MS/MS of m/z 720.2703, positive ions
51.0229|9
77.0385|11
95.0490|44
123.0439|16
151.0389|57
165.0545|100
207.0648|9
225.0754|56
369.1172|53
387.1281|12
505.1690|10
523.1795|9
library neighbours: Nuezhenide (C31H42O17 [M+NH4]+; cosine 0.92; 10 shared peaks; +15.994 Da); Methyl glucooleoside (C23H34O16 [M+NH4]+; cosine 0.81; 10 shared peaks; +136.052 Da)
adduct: [M+NH4]+
neutral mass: 702.2371
formula: C31H42O18
fragments: 369.1172 C17H21O9+; 225.0754 C11H13O5+; 165.0545 C9H9O3+; 151.0389 C8H7O3+; 95.0490 C6H7O+
diagnostic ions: 77.0385 = phenyl
np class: Terpenoids > Monoterpenoids > Secoiridoid monoterpenoids
smiles: CC=C1C(OC2OC(CO)C(O)C(O)C2O)OC=C(C(=O)OC)C1CC(=O)OCC1OC(OCCc2ccc(O)c(O)c2)C(O)C(O)C1O
name: Neonuezhenide
instrument: Orbitrap ID-X, MSn scans merged into one pseudo-MS2
collision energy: merged NCE 15/20/40/60
